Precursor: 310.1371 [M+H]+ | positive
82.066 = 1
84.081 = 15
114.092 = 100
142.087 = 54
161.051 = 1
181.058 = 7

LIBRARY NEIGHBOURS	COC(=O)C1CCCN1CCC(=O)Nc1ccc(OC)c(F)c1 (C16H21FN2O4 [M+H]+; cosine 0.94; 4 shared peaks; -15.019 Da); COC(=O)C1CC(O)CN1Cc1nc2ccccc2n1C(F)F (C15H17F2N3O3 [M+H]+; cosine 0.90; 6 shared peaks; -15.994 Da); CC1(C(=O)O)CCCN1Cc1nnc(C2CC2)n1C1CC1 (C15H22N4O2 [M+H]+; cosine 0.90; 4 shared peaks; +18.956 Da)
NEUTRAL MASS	309.1289
FORMULA	C15H17F2N3O2
GROUPS	ester; methoxy; tertiary amine; benzene ring; pyrrolidine; imidazole
SMILES	COC(=O)C1CCCN1Cc1nc2ccccc2n1C(F)F
INSTRUMENT	Bruker timsTOF Pro 2
COLLISION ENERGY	40 eV
CCS	165.1
